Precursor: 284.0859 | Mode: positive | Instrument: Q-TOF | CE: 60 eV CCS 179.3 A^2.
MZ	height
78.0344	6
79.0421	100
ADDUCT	[M+H]+
NEUTRAL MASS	283.0779
FORMULA	C15H13N3OS
SMILES	c1cc(-c2noc(-c3ccncc3)n2)ccc1CSC
